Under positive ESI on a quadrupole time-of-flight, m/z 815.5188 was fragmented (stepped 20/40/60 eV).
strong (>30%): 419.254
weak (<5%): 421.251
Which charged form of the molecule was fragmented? [2M+Na]+
Mass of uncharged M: 396.2638
What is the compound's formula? C22H32N6O
